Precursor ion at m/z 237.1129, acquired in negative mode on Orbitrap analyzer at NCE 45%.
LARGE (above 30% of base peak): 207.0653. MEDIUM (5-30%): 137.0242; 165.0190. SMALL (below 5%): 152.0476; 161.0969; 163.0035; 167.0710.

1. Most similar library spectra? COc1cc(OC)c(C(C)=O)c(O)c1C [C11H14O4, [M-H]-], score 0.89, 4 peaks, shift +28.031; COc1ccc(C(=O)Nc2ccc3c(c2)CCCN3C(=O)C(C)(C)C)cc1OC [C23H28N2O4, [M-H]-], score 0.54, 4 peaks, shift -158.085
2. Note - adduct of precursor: [M-H]-
3. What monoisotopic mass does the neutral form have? 238.1205
4. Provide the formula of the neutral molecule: C13H18O4
5. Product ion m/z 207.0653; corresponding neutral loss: C2H6
6. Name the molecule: Deoxyphomalone
7. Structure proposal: CCCC(=O)c1c(OC)cc(O)c(CC)c1O
